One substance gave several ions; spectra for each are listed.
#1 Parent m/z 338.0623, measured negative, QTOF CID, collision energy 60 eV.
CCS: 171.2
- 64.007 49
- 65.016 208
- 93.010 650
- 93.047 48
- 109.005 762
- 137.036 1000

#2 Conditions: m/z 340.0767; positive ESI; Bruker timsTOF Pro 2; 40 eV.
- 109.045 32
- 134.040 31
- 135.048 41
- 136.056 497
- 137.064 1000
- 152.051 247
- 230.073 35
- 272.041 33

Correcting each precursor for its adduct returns 339.0696 from 338.0623 as [M-H]-, 339.0694 from 340.0767 as [M+H]+.
{"formula": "C14H14FN3O4S", "fragments": "from the [M+H]+ precursor, 136.056 C8H7FN+, 134.040 C8H5FN+, 109.045 C7H6F+", "smiles": "CCOC(=O)c1cn[nH]c1S(=O)(=O)N1CCc2c(F)cccc21"}
